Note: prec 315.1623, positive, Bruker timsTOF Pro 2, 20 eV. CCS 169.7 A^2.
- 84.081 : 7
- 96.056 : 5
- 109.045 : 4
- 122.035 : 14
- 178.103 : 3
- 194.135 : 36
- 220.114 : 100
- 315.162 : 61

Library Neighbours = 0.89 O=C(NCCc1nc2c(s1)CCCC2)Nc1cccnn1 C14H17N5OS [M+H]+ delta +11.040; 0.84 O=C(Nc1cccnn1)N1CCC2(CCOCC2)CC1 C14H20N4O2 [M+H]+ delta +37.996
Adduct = [M+H]+
Formula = C17H19FN4O
Fragments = 220.114 C13H15FNO+, 194.135 C12H17FN+, 122.035 C5H4N3O+
Diagnostic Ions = 109.045 = fluorobenzyl
Smiles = c1(NC(=O)N2CCCC2(C)Cc2ccc(F)cc2)ccnnc1
